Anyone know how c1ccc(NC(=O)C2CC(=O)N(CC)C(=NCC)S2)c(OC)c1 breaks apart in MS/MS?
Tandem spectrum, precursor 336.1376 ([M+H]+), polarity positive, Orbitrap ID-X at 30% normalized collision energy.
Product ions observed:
Peak m/z,intensity,assignment
185.074,100,C8H13N2OS+
213.069,79,C9H13N2O2S+
133.079,63,C5H13N2S+
185.038,52,C7H9N2O2S+
204.065,44,C11H10NO3+
336.137,32,C16H22N3O3S+
126.055,21,C6H8NO2+
46.065,15,C2H8N+
157.043,7,C6H9N2OS+
238.053,7,C11H12NO3S+
176.071,6,C10H10NO2+
124.075,4,C7H10NO+
98.023,4,C4H4NO2+
88.022,3,C3H6NS+
99.092,2,C5H11N2+
150.055,2,C8H8NO2+
